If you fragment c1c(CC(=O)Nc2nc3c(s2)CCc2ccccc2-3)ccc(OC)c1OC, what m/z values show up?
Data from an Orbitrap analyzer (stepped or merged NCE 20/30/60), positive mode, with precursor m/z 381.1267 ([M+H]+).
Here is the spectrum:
381.1267:16 C21H21N2O3S+; 203.0639:100 C11H11N2S+; 161.0421:12; 151.0755:31 C9H11O2+; 144.0809:8; 128.0622:8; 117.0700:6 C9H9+
